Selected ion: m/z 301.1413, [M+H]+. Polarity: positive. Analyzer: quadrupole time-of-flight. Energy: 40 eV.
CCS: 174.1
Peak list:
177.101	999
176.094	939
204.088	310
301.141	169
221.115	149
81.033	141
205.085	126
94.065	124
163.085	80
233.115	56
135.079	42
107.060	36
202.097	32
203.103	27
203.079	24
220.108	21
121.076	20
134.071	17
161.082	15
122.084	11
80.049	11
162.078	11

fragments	233.115 C10H13N6O+, 221.115 C9H13N6O+, 204.088 C9H10N5O+, 176.094 C8H10N5+, 94.065 C6H8N+, 81.033 C5H5O+
formula	C14H16N6O2
groups	amide; aniline nitrogen; furan; pyrimidine
smiles	Cc1nc2nc(N)nn2c(C)c1CC(=O)NCc1ccco1
